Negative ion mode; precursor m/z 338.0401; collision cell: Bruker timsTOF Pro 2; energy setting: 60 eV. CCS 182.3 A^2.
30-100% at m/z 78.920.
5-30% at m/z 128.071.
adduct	[M-H]-
formula	C15H18BrNO3
precursor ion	C15H17BrNO3-
fragments	128.071 C6H10NO2-, 78.920 Br-
diagnostic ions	78.920 = bromide
rdbe	7
smiles	O=C(O)C1CCN(C(=O)CCc2ccc(Br)cc2)CC1
